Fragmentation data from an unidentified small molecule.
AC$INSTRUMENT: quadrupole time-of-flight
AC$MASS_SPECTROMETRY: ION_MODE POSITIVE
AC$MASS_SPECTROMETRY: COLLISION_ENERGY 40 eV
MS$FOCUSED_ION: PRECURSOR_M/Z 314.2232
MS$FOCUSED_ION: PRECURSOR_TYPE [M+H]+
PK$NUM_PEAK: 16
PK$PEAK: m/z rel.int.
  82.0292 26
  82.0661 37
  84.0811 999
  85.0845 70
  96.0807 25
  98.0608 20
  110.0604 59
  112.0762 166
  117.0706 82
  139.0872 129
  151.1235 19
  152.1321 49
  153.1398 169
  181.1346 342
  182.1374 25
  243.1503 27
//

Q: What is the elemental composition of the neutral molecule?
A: C19H27N3O
Q: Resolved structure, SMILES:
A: O=C(NC1CC1c1ccccc1)N1CCCC(N2CCCC2)C1
